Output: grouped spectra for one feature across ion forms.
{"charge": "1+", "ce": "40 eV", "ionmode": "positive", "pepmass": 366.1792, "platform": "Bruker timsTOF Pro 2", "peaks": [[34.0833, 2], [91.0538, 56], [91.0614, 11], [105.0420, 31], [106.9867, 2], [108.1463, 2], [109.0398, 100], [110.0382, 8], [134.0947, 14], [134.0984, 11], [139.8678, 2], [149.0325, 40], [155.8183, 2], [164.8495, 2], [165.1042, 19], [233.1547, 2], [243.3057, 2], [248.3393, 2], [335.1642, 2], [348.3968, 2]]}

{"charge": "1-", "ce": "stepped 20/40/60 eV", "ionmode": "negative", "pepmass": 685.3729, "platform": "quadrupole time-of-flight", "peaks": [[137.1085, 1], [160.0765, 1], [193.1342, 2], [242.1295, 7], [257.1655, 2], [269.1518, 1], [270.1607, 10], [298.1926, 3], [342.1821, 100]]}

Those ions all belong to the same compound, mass 343.1900 from 366.1792 as [M+Na]+, 343.1901 from 685.3729 as [2M-H]-.
FORMULA	C19H25N3O3
FRAGMENTS	from the [M+Na]+ precursor, 165.1042 C9H13N2O+, 134.0984 C9H12N+, 109.0398 C5H5N2O+, 105.0420 C4H6N2Na+, 91.0538 C7H7+
SMILES	CC(C)(C)n1cc(C(=O)N(Cc2ccccc2)C(C)C(=O)O)c(C)n1
